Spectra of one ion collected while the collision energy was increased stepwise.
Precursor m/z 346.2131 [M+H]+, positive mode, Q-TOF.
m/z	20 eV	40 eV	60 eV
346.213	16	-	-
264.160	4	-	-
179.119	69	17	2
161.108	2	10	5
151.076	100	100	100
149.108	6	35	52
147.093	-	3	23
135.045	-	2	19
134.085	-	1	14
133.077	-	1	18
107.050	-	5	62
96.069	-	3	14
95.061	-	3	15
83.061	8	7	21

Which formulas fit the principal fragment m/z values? 179.119 C10H15N2O+, 151.076 C9H11O2+, 149.108 C9H13N2+, 147.093 C9H11N2+, 135.045 C8H7O2+, 134.085 C8H10N2+, 133.077 C8H9N2+, 107.050 C7H7O+
Provide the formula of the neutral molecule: C19H27N3O3
Common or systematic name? [(3,4-dimethoxyphenyl)methyl][(1-methyl-1H-imidazol-2-yl)(oxan-4-yl)methyl]amine
Compound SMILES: COc1ccc(CNC(c2nccn2C)C2CCOCC2)cc1OC
